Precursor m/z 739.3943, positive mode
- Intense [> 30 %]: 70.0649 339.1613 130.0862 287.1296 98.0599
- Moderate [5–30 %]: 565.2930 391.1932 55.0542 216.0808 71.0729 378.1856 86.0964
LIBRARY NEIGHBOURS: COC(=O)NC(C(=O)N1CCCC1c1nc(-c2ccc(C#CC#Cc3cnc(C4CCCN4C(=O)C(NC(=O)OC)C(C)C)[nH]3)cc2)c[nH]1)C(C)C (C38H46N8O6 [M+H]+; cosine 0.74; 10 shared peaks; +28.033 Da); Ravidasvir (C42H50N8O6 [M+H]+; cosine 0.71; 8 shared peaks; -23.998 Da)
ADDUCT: [M+H]+
FORMULA: C40H50N8O6
FRAGMENTS: 339.1613 C22H19N4+; 130.0862 C6H12NO2+; 70.0649 C4H8N+
CLASS: Amino acids, peptides, and analogues
NAME: Daclatasvir
SMILES: COC(=O)NC(C(=O)N1CCCC1c1ncc(-c2ccc(-c3ccc(-c4cnc(C5CCCN5C(=O)C(NC(=O)OC)C(C)C)[nH]4)cc3)cc2)[nH]1)C(C)C
INSTRUMENT: Orbitrap ID-X, MSn scans merged into one pseudo-MS2
COLLISION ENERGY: stepped or merged NCE 20/40/45/60
